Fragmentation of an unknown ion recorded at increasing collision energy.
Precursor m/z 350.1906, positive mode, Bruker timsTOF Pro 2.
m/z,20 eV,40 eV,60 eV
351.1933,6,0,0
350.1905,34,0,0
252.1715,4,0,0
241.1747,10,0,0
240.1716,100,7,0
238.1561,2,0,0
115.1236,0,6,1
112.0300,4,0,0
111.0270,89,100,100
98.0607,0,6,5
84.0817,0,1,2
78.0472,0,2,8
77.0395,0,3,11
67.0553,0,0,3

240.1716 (C12H22N3O2+) rules the low-energy spectrum, and 111.0270 (C6H7S+) rules the high-energy one.
Determine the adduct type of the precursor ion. [M+H]+. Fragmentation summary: 240.1716 C12H22N3O2+; 111.0270 C6H7S+; 77.0395 C6H5+. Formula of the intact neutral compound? C18H27N3O2S. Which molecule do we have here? N-methyl-N-({1-[(5-methylthiophen-2-yl)methyl]pyrrolidin-3-yl}methyl)-6-oxopiperidine-2-carboxamide. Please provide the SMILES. Cc1ccc(CN2CCC(CN(C)C(=O)C3CCCC(=O)N3)C2)s1.
